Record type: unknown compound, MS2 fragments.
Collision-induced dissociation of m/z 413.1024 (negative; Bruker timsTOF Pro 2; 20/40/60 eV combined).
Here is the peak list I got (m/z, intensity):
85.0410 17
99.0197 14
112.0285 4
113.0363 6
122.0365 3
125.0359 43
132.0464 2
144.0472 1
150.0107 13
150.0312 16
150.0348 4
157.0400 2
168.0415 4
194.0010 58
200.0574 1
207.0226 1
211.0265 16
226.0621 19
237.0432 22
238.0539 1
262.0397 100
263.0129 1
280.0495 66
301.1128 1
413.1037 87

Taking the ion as [M-H]-, the neutral mass is 413.1024 + 1.0073 = 414.1097 Da.
10 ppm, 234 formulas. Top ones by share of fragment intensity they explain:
C20H19ClN4O4 +0.5 ppm, 100%
C15H16F2N6O6 -0.6 ppm, 100%
C12H19N10O3PS -0.8 ppm, 100%
C19H19N4O5P +0.9 ppm, 100%
The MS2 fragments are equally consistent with C20H19ClN4O4 and with C15H16F2N6O6; C20H19ClN4O4 is the formula (+0.5 ppm, RDBE 13).
Candidate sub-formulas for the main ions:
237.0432 C11H10ClN2O2-, loss of C9H8N2O2
226.0621 C12H8N3O2-, loss of C8H10ClNO2
194.0010 C9H5ClNO2-, loss of C11H13N3O2
150.0312 C6H4N3O2-, loss of C14H14ClNO2
125.0359 C5H5N2O2-, loss of C15H13ClN2O2
99.0197 C3H3N2O2-, loss of C17H15ClN2O2
85.0410 C3H5N2O-, loss of C17H13ClN2O3
Substructures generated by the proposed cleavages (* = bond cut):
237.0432 *C(C)NC(=O)CNC(=O)c1ccccc1Cl
226.0621 *CC(=O)NC(C)c1nc(-c2ccccc2*)no1
194.0010 *C(=O)CNC(=O)c1ccccc1Cl
150.0312 *CC(=O)NC(C)c1nc(*)no1
Structure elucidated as n1c(-c2ccccc2OC)noc1C(C)NC(=O)CNC(=O)c1ccccc1Cl; its formula is C20H19ClN4O4.
